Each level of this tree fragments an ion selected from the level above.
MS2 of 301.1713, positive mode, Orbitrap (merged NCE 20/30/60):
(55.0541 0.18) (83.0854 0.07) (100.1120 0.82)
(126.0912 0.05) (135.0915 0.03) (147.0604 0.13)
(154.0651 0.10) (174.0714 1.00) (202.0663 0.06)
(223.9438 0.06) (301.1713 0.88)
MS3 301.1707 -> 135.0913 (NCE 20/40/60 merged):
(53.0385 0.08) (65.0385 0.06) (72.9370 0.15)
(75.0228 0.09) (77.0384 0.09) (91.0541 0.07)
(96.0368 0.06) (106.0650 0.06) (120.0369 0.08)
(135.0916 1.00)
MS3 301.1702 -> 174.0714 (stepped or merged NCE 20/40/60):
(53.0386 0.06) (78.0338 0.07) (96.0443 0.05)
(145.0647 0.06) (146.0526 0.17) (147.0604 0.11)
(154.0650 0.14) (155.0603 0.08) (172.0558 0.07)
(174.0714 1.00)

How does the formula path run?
C18H22FN2O+ -(C10H11FO)-> C8H11N2+
C18H22FN2O+ -(C7H13NO)-> C11H9FN+
{"adduct": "[M+H]+", "formula": "C18H21FN2O", "name": "2-[1-(4-FLUOROPHENYL)-1H-PYRROL-2-YL]-1-(3-METHYLPIPERIDIN-1-YL)ETHAN-1-ONE", "smiles": "CC1CCCN(C(=O)Cc2cccn2-c2ccc(F)cc2)C1"}
